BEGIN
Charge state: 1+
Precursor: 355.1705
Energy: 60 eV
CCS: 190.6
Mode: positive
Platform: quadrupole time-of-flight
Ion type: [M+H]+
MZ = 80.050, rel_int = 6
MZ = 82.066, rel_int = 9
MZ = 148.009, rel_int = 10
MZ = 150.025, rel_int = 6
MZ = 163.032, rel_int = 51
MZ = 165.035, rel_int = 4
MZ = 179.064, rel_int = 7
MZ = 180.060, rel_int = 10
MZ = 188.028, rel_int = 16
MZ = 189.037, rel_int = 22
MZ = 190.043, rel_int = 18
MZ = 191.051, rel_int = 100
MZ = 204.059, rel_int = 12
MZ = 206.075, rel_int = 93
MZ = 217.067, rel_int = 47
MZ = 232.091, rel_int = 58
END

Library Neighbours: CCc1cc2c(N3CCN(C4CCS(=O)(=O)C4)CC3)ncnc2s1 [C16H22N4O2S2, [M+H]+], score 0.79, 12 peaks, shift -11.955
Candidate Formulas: C18H22N6S (+1.6 ppm), C9H22F4N6O4 (-1.8 ppm), C14H27FN2O5S (+2.1 ppm); 59 CHNOPSFCl formulas within 10 ppm
Formula: C18H22N6S
Fragments: 232.091 C12H14N3S+; 217.067 C11H11N3S+; 206.075 C10H12N3S+; 191.051 C9H9N3S+; 190.043 C9H8N3S+; 189.037 C9H7N3S+; 188.028 C9H6N3S+; 163.032 C8H7N2S+
Groups: tertiary amine; piperazine; thiophene; pyrimidine
Smiles: CCc1cc2c(N3CCN(CCc4cnccn4)CC3)ncnc2s1
